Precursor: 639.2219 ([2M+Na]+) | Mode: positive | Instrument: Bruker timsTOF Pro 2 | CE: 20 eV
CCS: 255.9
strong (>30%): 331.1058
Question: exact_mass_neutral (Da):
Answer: 308.1161
Question: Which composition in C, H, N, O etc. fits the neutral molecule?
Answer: C18H16N2O3
Question: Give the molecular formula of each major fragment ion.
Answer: 331.1058 C18H16N2NaO3+
